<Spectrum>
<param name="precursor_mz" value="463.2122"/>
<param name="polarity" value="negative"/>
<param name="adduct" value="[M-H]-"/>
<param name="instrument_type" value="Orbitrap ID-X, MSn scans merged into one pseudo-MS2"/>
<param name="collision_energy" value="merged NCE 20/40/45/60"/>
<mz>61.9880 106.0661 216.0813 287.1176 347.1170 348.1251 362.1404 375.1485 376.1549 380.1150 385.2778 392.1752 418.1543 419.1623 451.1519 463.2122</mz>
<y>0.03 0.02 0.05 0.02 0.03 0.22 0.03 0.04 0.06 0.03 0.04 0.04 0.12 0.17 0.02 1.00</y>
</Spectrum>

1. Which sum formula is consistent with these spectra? C29H28N4O2
2. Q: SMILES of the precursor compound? CCNC(=O)C#Cc1ccc2c(C(=Nc3ccc(CN(C)C)cc3)c3ccccc3)c(O)[nH]c2c1
